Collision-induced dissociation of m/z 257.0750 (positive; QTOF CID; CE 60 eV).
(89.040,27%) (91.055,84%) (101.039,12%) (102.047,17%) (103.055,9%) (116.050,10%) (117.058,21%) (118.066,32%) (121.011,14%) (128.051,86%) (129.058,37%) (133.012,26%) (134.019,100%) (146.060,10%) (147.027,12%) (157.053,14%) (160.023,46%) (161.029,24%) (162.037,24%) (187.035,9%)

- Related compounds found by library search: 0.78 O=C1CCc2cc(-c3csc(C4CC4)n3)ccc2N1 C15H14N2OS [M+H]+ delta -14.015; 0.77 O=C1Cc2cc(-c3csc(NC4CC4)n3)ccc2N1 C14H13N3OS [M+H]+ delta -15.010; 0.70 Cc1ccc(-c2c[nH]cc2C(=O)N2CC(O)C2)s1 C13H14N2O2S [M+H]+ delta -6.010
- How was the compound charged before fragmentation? [M+H]+
- Candidate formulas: C14H12N2OS (+2.7 ppm), C16H10F2O (-8.8 ppm), C10H18ClFO2S (-8.9 ppm); 27 CHNOPSFCl formulas within 10 ppm
- Anyone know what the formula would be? C14H12N2OS
- Name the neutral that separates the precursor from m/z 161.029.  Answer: C5H6NO
- Structurally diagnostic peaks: 91.055 = benzyl/tropylium
- Elucidated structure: O=C1Cc2cc(-c3csc(C4CC4)n3)ccc2N1
